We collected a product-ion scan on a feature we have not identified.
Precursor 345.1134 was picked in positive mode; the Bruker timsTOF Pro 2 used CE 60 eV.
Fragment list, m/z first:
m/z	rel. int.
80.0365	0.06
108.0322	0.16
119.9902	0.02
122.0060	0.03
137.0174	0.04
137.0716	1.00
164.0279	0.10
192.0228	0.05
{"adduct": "[M+H]+", "formula": "C15H16N6O2S", "groups": "amide; pyrazole; thiazole", "smiles": "CCCc1cc(C(=O)Nc2nc(-c3c[nH]c(C(N)=O)c3)cs2)[nH]n1"}
